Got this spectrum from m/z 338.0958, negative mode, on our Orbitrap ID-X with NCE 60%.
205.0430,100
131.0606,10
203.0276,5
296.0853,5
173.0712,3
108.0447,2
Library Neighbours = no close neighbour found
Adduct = [M-H]-
Neutral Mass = 339.1041
Candidate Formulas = C12H20Cl2FN5O (+0.5 ppm), C13H18ClN7S (-0.6 ppm), C10H21N5O4S2 (-1.2 ppm), C20H18ClNO2 (+1.4 ppm), C18H17N3O2S (-3.2 ppm); 37 CHNOPSFCl formulas within 5 ppm
Formula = C18H17N3O2S
Fragments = 296.0853 C16H14N3OS-, 205.0430 C10H9N2OS-, 203.0276 C10H7N2OS-
Smiles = CC(=O)Nc1cccc(Oc2nc(C)nc3sc4c(c23)CCC4)c1
